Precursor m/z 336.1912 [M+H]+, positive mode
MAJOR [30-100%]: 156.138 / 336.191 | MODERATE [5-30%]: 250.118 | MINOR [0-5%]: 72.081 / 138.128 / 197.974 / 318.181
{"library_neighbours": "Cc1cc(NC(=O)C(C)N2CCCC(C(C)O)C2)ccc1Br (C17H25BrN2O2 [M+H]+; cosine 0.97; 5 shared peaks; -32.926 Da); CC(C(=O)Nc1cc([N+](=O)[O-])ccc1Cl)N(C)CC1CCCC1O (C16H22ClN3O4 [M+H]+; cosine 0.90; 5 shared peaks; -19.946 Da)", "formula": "C17H25N3O4", "groups": "amide, alcohol, tertiary amine, nitro, benzene ring, piperidine", "smiles": "Cc1c(NC(=O)C(C)N2CCCC(C(C)O)C2)cccc1[N+](=O)[O-]", "instrument": "Orbitrap ID-X", "collision_energy": "NCE 20%"}
